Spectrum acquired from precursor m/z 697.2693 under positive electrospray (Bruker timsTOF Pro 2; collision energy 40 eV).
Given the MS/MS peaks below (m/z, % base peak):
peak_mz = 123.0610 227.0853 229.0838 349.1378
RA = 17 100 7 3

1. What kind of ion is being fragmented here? [2M+H]+
2. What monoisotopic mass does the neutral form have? 348.1308
3. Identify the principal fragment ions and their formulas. 123.0610 C8H8F+
4. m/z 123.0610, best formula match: C8H8F+
5. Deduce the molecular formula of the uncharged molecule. C18H21FN2O2S
6. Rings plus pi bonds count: 9
7. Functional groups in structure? aniline nitrogen; sulfonamide; benzene ring; aryl fluoride
8. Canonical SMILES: Cc1ccc(NC(C)c2ccccc2F)cc1N1CCCS1(=O)=O
